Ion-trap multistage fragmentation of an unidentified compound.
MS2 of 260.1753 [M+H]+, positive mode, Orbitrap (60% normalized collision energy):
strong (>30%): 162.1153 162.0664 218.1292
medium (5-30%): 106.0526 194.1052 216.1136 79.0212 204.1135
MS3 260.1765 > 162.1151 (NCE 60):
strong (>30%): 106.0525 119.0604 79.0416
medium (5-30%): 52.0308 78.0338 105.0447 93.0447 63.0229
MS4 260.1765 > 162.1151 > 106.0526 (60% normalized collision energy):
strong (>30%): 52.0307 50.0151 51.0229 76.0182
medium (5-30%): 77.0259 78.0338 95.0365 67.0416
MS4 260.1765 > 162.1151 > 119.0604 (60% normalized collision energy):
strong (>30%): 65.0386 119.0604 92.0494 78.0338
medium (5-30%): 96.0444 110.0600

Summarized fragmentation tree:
C15H22N3O+ -(C5H8NO)-> C10H14N2+ -(C4H8)-> C6H6N2+
C15H22N3O+ -(C5H8NO)-> C10H14N2+ -(C3H7)-> C7H7N2+
formula	C15H21N3O
smiles	CC1CN(C(=O)c2ccnc(N3CCC(C)C3)c2)C1
